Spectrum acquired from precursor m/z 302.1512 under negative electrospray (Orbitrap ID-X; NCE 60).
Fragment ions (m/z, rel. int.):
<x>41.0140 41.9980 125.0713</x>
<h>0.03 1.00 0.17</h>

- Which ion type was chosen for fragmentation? [M-H]-
- Possible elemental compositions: C16H21N3O3 (+0.6 ppm), C9H21N9OS (-1.7 ppm), C11H24F3N3OS (-2.4 ppm), C14H26NO4P (-4.8 ppm); 12 CHNOPSFCl formulas within 5 ppm
- Formula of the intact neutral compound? C16H21N3O3
- Proposed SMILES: CCCCC(=O)Nc1nonc1-c1ccc(OCC)c(C)c1
